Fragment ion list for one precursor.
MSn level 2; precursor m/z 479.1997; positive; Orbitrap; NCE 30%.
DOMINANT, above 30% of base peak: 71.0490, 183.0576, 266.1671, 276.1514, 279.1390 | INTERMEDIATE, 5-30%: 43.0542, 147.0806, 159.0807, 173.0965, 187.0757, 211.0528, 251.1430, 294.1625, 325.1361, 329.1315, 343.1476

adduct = [M+H]+
formula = C26H32ClFO5
smiles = CCCC(=O)OC1(C(=O)CCl)C(C)CC2C3CCC4=CC(=O)C=CC4(C)C3(F)C(=O)CC21C
name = clobetasone butyrate
